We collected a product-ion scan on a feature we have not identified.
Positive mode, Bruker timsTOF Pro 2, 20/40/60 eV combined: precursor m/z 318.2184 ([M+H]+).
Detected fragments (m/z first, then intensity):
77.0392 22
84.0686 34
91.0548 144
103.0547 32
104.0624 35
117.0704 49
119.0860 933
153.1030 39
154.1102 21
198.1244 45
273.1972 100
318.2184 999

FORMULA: C18H27N3O2
SMILES: Cc1cccc(CN2CCN(C3(C(N)=O)CCOC3)CC2)c1C
